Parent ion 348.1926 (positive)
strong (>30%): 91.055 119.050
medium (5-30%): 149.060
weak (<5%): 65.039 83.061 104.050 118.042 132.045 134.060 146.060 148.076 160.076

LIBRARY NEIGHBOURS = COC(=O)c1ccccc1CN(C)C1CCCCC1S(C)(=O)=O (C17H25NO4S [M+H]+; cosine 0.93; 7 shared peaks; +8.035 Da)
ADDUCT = [M+H]+
CANDIDATE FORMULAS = C11H25N9O2S (+0.4 ppm), C18H31ClFNS (+1.0 ppm), C10H27ClFN7O3 (+1.5 ppm), C18H25N3O4 (+2.4 ppm), C13H23F2N7O2 (-8.1 ppm); 34 CHNOPSFCl formulas within 10 ppm
FORMULA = C18H25N3O4
DIAGNOSTIC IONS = 91.055 = benzyl/tropylium
RDBE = 8
SMILES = COCc1ccccc1C(=O)N1CCN(C2(C(N)=O)CCOC2)CC1
INSTRUMENT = Bruker timsTOF Pro 2
COLLISION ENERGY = 60 eV
CCS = 180.3
